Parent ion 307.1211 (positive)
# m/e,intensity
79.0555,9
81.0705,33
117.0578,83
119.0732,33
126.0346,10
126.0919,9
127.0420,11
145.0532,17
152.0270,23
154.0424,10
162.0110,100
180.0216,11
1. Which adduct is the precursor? [M+H]+
2. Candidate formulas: C16H19ClN2O2 (+1.0 ppm), C17H14N4O2 (+7.0 ppm), C7H20F2N6OS2 (+9.9 ppm); 47 CHNOPSFCl formulas within 10 ppm
3. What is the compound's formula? C16H19ClN2O2
4. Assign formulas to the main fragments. 180.0216 C9H7ClNO+; 162.0110 C9H5ClN+; 154.0424 C8H9ClN+; 152.0270 C8H7ClN+; 127.0420 C9H5N+; 119.0732 C8H9N+; 117.0578 C8H7N+; 81.0705 C6H9+
5. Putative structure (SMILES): NC(=O)C1CCCC(C(=O)N2CCc3cc(Cl)ccc32)C1
6. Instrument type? Bruker timsTOF Pro 2
7. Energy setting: 60 eV
8. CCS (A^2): 171.7
